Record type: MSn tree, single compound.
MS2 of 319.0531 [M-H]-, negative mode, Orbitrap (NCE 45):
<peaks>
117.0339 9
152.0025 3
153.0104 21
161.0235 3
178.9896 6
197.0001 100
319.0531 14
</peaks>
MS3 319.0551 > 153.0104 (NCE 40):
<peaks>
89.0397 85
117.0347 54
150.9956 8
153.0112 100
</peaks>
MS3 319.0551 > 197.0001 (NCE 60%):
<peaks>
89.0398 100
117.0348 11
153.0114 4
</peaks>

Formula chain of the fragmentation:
C17H13ClFO3- -(C9H7FO2)-> C8H6ClO-
C17H13ClFO3- -(C8H7F)-> C9H6ClO3-
formula	C17H14ClFO3
name	(E)-4-FLUOROPHENETHYL 3-(4-CHLORO-3-HYDROXYPHENYL)ACRYLATE
smiles	C(=Cc1ccc(Cl)c(O)c1)C(=O)OCCc1ccc(F)cc1
